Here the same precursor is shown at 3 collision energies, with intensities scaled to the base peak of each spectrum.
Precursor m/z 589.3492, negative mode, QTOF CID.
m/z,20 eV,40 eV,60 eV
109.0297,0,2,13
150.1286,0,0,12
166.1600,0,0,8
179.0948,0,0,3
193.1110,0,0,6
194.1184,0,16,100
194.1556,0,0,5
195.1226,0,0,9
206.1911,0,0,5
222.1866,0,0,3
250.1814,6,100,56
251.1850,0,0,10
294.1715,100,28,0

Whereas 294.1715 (C16H24NO4-) is the most intense fragment under gentle conditions, 194.1184 (C11H16NO2-) prevails under harsh ones.
Question: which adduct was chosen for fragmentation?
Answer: [2M-H]-
Question: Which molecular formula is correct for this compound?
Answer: C16H25NO4
Question: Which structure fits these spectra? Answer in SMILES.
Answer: C(C)(C)CN(CC(C)(C)C)C(=O)c1cc(C)c(C(=O)O)o1
